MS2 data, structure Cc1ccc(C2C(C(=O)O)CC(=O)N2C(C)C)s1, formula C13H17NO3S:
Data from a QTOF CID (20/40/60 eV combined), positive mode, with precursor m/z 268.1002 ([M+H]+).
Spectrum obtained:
91.0544 (15), 97.0111 (19, C5H5S+), 103.0544 (18), 135.0269 (26, C8H7S+), 137.0424 (100, C8H9S+), 165.0371 (14, C9H9OS+), 180.0481 (14, C9H10NOS+), 181.0319 (22, C9H9O2S+), 208.0429 (78, C10H10NO2S+), 224.1107 (40, C12H18NOS+), 250.0896 (26, C13H16NO2S+), 268.1006 (15, C13H18NO3S+)
